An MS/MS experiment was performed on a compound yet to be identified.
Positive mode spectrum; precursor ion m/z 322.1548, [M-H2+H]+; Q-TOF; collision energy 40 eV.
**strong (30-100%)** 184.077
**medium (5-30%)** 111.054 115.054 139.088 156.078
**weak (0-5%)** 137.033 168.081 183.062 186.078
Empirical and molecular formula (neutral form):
C19H21N3O2
Substructures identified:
amide, benzene ring, pyridine, indole
What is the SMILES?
CCn1cc(NC(=O)CCc2cn(C)c3ccccc23)ccc1=O
Can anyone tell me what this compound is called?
N-(1-ethyl-6-oxo-1,6-dihydropyridin-3-yl)-3-(1-methyl-1H-indol-3-yl)propanamide
